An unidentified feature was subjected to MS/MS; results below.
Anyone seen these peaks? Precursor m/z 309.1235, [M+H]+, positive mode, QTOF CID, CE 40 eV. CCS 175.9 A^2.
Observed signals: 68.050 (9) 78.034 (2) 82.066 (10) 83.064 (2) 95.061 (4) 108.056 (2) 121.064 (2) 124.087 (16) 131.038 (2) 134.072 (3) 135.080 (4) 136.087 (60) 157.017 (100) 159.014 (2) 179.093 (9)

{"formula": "C13H17ClN6O", "smiles": "Cc1c(Cl)c(C(=O)NCc2nnc(C3CC3)n2C)nn1C"}
